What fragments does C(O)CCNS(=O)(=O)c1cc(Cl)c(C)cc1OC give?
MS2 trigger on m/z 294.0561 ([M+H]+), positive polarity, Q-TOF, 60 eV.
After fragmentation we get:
strong (>30%): 77.0388 [C6H5+] 89.0387 [C7H5+] 91.0542 [C7H7+] 98.9998 112.0077 125.0160 [C7H6Cl+]
medium (5-30%): 65.0388 72.9838 107.0491 [C7H7O+] 108.0566 111.0004 [C6H4Cl+] 138.9952 [C7H4ClO+] 140.0028
weak (<5%): 63.0231 79.0542
Ion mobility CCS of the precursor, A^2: 161.9
